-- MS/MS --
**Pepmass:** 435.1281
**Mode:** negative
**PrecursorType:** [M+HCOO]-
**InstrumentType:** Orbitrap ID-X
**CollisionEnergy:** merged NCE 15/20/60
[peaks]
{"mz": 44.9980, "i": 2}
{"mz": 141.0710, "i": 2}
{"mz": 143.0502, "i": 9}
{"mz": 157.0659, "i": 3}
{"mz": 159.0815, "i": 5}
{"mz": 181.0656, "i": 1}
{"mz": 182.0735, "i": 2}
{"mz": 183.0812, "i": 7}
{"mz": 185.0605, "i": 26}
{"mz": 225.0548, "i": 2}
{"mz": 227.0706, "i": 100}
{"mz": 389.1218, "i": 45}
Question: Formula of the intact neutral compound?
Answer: C20H22O8
Question: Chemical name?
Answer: Resveratrol 3-Glucoside
Question: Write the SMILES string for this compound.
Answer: OCC1OC(Oc2cc(O)cc(C=Cc3ccc(O)cc3)c2)C(O)C(O)C1O
